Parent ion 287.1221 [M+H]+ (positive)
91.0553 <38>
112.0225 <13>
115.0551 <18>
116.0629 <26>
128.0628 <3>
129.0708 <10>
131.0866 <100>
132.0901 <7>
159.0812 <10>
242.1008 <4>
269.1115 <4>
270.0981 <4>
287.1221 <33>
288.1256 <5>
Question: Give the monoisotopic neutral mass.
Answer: 286.1140
Question: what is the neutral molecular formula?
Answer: C16H18N2OS
Question: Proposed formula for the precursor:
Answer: C16H19N2OS+
Question: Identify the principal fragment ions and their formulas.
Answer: 131.0866 C10H11+; 116.0629 C9H8+; 91.0553 C7H7+
Question: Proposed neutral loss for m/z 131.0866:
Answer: C6H8N2OS
Question: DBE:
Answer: 9
Question: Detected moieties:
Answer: amide, benzene ring, thiazole
Question: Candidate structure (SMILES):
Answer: Cc1cccc(C2(C(=O)NCc3csc(C)n3)CC2)c1
Question: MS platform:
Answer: Bruker timsTOF Pro 2
Question: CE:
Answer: 20/40/60 eV combined
Question: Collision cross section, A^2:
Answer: 172.2
